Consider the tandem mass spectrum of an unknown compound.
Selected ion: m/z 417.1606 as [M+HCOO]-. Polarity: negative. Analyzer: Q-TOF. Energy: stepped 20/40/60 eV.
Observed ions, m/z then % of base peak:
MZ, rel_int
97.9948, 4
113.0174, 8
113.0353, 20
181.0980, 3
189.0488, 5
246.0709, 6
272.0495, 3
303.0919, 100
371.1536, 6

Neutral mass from [M+HCOO]-: 417.1606 - 44.9982 = 372.1624 Da.
Accurate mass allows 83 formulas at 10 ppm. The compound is C19H24N4O2S (+1.1 ppm, 10 rings plus double bonds).
Breaking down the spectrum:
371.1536 C19H23N4O2S-, loss of formic acid from the adduct (CH2O2)
303.0919 C14H15N4O2S-, loss of C6H10O2
246.0709 C12H12N3OS-, loss of C8H13NO3
189.0488 C10H9N2S-, loss of C10H16N2O4
113.0353 C4H5N2O2-, loss of C16H20N2O2S
113.0174 C4H5N2S-, loss of C16H20N2O4
97.9948 C3H2N2S-, loss of C17H23N2O4
So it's C=C(C)CCN(CC(=O)NC)C(=O)c1cccc(-n2ccnc2SC)c1, which fits C19H24N4O2S.
